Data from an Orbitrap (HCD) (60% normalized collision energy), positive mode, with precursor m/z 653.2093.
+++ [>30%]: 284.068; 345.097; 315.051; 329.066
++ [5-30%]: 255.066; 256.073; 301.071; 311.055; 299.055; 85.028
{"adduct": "[M+H]+", "neutral_mass": "652.2003", "formula": "C30H36O16", "rdbe": "13", "class": "Flavonoid glycosides", "groups": "phenol; alcohol; methoxy; glycoside; benzene ring", "smiles": "COc1cc(-c2cc(=O)c3c(O)cc(OC4OC(COC5OC(C)C(O)C(O)C5O)C(O)C(O)C4O)cc3o2)cc(OC)c1OC"}
